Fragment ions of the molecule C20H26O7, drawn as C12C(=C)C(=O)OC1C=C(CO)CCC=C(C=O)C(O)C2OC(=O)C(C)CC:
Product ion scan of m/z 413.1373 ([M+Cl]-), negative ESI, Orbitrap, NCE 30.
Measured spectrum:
201.0916:1.000 | 183.0803:0.550 | 44.9978:0.534
